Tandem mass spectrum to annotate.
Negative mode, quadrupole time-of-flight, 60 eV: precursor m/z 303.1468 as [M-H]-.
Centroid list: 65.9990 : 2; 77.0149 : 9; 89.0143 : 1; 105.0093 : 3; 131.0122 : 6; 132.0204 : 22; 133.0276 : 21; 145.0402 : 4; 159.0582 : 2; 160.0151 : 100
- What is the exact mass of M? 304.1535
- Annotated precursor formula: C15H19N4O3-
- Which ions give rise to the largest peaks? 160.0151 C7H2N3O2-; 132.0204 C6H2N3O-
- Ion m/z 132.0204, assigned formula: C6H2N3O-
- Product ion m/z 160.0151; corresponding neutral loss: C8H17NO
- Neutral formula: C15H20N4O3
- Unsaturation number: 8
- Detected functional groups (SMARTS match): amide, pyridine
- Assigned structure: Cc1noc2ncc(NC(=O)CCCC(=O)NC(C)C)cc12
